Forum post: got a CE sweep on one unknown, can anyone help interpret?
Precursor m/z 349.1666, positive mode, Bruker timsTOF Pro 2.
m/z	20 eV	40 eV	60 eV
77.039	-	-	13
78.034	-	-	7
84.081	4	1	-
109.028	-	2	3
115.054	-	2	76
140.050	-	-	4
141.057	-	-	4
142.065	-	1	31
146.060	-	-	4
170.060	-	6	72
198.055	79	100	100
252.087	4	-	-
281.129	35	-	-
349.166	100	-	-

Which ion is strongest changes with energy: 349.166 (C20H21N4O2+) at the low end, 198.055 (C12H8NO2+) at the high end.
- So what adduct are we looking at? [M+H]+
- Major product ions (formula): 281.129 C17H17N2O2+; 198.055 C12H8NO2+; 170.060 C11H8NO+; 142.065 C10H8N+; 77.039 C6H5+
- Neutral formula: C20H20N4O2
- Best-matching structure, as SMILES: O=C(c1cccnc1Oc1ccccc1)N1CCCC(n2cccn2)C1
